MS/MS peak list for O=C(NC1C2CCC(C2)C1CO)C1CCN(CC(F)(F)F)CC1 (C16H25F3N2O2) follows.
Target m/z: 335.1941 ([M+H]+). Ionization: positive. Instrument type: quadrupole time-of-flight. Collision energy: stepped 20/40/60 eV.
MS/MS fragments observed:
**Strong** 335.195 [C16H26F3N2O2+] 194.080 [C8H11F3NO+] 166.085 [C7H11F3N+]
**Medium** 317.184 [C16H24F3N2O+] 79.055 176.069 [C8H9F3N+] 138.053 [C5H7F3N+] 107.086 110.022 [C3H3F3N+]
**Weak** 112.037 [C3H5F3N+] 124.113 [C8H14N+] 81.071 [C6H9+] 77.039 112.076 [C6H10NO+] 193.095 [C8H12F3N2+] 106.066 [C7H8N+]
CCS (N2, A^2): 177.0
